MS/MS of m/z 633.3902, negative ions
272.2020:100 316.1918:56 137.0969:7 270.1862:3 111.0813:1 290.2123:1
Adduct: [2M-H]-
Formula: C19H27NO3
Rdbe: 7
Groups: carboxylic acid; alcohol; tertiary amine; benzene ring; piperidine
Smiles: Cc1ccccc1C(C(=O)O)N1CCC(O)C(C2CCCC2)C1
Instrument: Bruker timsTOF Pro 2
Collision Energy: 20/40/60 eV combined
Ccs: 254.0
